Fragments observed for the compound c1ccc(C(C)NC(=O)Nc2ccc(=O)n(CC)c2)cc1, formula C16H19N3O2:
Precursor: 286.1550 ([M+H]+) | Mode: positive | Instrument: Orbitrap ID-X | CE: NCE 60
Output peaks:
[105.070, 26], [111.055, 119], [137.034, 999], [165.066, 173]
